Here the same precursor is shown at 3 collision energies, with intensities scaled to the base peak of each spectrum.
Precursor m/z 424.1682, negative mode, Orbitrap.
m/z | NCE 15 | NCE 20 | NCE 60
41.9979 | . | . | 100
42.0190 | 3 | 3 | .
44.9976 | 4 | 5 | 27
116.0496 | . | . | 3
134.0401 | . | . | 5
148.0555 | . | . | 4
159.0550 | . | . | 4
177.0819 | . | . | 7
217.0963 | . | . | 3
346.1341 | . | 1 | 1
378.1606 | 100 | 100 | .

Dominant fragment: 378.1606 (C22H21FN3O2-) at low energy, 41.9979 (CNO-) at high energy.
Adduct	[M+HCOO]-
Fragments	378.1606 C22H21FN3O2-, 41.9979 CNO-
Formula	C22H22FN3O2
Smiles	COCCn1cc(C(=O)NCCc2c[nH]c3ccc(F)cc23)c2ccccc21
